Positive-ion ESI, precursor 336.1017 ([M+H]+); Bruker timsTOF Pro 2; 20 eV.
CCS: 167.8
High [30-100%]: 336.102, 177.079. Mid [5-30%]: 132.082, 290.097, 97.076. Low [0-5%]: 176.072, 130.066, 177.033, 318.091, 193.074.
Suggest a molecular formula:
C15H17N3O4S
Q: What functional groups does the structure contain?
carboxylic acid, aniline nitrogen, sulfonamide, benzene ring, imidazole
Best-matching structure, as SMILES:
C1CC(C(=O)O)c2ccccc2N1S(=O)(=O)c1cn(C)c(C)n1
